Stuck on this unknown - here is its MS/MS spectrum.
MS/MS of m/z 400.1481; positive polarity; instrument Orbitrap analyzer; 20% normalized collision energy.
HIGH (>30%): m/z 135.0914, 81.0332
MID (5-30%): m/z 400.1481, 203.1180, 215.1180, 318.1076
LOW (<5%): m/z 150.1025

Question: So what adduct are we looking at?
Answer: [M+H]+
Question: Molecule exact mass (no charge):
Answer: 399.1417
Question: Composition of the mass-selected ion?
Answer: C21H23FN3O2S+
Question: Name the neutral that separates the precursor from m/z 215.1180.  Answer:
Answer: C8H8FNOS
Question: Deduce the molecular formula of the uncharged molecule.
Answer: C21H22FN3O2S
Question: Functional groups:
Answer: amide; thioether; benzene ring; furan; pyrazole; aryl fluoride
Question: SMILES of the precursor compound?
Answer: Cn1nc(CN(Cc2ccco2)C(=O)CSc2ccc(F)cc2)c2c1CCC2
